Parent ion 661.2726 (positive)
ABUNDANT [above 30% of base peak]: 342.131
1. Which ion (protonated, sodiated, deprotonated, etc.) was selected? [2M+Na]+
2. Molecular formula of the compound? C17H21NO5
3. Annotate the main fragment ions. 342.131 C17H21NNaO5+
4. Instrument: Bruker timsTOF Pro 2
5. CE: 40 eV
6. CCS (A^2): 237.7
